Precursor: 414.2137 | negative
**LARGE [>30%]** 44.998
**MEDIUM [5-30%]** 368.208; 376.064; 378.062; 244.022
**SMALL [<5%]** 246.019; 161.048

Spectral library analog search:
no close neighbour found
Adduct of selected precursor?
[M+HCOO]-
neutral_monoisotopic_mass:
369.2165
Molecular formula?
C20H27N5O2
How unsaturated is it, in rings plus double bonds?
10
Compound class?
Quinolones and derivatives
Candidate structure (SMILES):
O=C1CCc2cc(OCCCCc3nnnn3C3CCCCC3)ccc2N1
Assigned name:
cilostazol
Instrument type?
Orbitrap ID-X
Collision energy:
NCE 20%
